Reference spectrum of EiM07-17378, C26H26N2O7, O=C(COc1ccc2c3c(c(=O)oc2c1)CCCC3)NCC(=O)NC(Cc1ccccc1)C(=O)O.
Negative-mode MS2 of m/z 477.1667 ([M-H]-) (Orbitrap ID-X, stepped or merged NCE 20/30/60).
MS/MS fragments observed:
S (over 30%): [215.0694 [C13H11O3-]]
M (5 to 30%): [75.0079, 147.0439 [C9H7O2-], 164.0703 [C9H10NO2-], 187.0384 [C11H7O3-], 199.0747 [C13H11O2-], 214.0857 [C13H12NO2-], 254.0804 [C15H12NO3-], 271.1069 [C15H15N2O3-], 272.0909 [C15H14NO4-], 477.1643 [C26H25N2O7-]]
W (up to 5%): [74.0239 [C2H4NO2-], 178.0859 [C10H12NO2-], 219.0756 [C11H11N2O3-], 221.0914 [C11H13N2O3-], 228.1012 [C14H14NO2-], 229.0854 [C14H13O3-], 375.1689]
